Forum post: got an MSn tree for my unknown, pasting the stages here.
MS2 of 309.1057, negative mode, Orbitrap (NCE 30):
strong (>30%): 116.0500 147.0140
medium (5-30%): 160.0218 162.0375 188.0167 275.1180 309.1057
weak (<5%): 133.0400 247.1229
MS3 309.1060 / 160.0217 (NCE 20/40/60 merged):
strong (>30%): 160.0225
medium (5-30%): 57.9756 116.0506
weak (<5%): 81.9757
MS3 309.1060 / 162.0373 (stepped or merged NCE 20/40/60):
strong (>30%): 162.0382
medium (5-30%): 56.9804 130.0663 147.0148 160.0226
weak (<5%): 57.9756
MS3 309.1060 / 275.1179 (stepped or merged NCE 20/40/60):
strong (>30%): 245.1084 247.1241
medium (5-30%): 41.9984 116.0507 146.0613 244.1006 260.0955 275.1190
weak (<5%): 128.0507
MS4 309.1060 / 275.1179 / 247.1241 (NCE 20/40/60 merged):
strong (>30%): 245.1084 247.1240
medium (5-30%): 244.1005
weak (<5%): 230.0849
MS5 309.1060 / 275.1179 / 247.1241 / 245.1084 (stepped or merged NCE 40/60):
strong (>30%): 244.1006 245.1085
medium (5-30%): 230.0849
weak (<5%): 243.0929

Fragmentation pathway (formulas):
C18H17N2OS-, minus C9H11NO gives C9H6NS-
C18H17N2OS-, minus C9H9NO gives C9H8NS-
C18H17N2OS-, minus H2S gives C18H15N2O-, minus CO gives C17H15N2-, minus H2 gives C17H13N2-
Adduct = [M-H]-
Formula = C18H18N2OS
Smiles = Cc1cc(C)cc(NC(=O)CSc2c[nH]c3ccccc23)c1
